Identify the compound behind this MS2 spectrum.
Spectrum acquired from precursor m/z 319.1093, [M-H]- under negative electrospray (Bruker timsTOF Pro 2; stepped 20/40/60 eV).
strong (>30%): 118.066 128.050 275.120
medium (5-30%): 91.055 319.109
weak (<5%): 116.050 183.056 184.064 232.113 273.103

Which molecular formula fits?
C19H16N2O3
Compound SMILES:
n1cccc2cccc(C(=O)NC(Cc3ccccc3)C(=O)O)c12
